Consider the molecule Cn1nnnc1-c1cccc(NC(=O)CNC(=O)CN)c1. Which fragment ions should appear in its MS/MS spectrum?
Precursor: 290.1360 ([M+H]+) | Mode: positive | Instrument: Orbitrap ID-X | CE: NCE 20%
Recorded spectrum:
87.055, 19;
115.050, 13;
119.061, 2;
120.081, 2;
133.076, 8;
148.087, 12;
176.093, 100;
233.115, 30
